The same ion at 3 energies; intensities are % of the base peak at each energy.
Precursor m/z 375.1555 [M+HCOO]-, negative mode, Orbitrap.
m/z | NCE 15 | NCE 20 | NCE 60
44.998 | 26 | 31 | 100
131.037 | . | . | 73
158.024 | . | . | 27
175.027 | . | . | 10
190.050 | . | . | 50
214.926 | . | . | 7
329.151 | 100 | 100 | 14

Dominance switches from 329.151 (C18H21N2O4-) to 44.998 (CHO2-) across the collision energy range.
1. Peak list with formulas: 329.151 C18H21N2O4-; 190.050 C10H8NO3-; 175.027 C9H5NO3-; 158.024 C9H4NO2-; 131.037 C8H5NO-; 44.998 CHO2-
2. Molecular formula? C18H22N2O4
3. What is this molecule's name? methyl 5-[3-(piperidin-4-yl)propanamido]-1-benzofuran-2-carboxylate
4. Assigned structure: COC(=O)c1cc2cc(NC(=O)CCC3CCNCC3)ccc2o1
